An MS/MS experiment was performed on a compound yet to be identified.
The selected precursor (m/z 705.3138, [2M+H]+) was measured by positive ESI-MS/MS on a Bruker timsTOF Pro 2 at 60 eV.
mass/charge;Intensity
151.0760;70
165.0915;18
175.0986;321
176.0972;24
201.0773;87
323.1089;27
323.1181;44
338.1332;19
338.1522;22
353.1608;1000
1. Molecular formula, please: C19H20N4O3
2. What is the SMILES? c1(OC)ccc(OC)c(CC(=O)Nc2cccc(-c3nncn3C)c2)c1
3. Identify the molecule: 2-(2,5-dimethoxyphenyl)-N-[3-(4-methyl-4H-1,2,4-triazol-3-yl)phenyl]acetamide
